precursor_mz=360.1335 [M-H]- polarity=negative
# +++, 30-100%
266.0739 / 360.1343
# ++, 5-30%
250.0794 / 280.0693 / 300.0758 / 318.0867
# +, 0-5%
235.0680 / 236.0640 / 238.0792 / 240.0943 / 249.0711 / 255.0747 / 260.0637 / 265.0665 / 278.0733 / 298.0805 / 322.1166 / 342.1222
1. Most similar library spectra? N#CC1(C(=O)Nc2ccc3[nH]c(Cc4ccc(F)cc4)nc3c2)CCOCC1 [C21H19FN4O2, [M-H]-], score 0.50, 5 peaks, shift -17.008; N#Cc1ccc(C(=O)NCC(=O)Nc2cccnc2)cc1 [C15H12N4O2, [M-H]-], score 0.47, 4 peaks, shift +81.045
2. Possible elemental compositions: C19H18F3N3O (+1.6 ppm), C14H25ClN5O2P (-7.4 ppm), C11H28N3O6PS (-7.9 ppm); 79 CHNOPSFCl formulas within 10 ppm
3. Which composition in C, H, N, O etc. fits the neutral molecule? C19H18F3N3O
4. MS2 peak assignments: 318.0867 C16H11F3N3O-, 300.0758 C16H9F3N3-, 280.0693 C16H8F2N3-, 266.0739 C15H9FN3O-, 265.0665 C15H8FN3O-
5. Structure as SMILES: Cc1cccc(-c2nc3cc(F)ccc3n2C(C)C)c1NC(=O)C(F)F
6. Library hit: 2,2-difluoro-N-{2-[5-fluoro-1-(propan-2-yl)-1H-1,3-benzodiazol-2-yl]-6-methylphenyl}acetamide
7. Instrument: Bruker timsTOF Pro 2
8. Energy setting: 20/40/60 eV combined
9. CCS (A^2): 178.9
